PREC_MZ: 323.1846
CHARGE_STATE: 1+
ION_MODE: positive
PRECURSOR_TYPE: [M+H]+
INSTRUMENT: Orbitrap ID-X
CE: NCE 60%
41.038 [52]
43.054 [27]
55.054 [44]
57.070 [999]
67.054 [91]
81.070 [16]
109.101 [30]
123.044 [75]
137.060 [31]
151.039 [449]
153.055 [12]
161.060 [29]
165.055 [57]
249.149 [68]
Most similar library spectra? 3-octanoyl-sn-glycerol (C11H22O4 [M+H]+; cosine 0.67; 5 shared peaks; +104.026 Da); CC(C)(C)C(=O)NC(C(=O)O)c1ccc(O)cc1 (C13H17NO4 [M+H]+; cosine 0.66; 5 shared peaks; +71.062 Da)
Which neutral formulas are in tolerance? C13H27ClN4O3 (+0.5 ppm), C16H28F2O2S (-1.5 ppm), C12H19FN10 (-1.5 ppm), C18H26O5 (-2.2 ppm), C11H26N6O3S (-4.3 ppm); 10 CHNOPSFCl formulas within 5 ppm
Which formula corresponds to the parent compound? C18H26O5
In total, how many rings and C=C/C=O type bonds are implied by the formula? 6
Name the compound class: Organic oxygen compounds > Organooxygen compounds > Carbonyl compounds
Please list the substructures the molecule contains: ester; ketone; phenol; benzene ring
Structure, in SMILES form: CCCCCCCC(=O)c1c(O)cc(O)cc1CC(=O)OCC
What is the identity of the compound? Cytosporone b
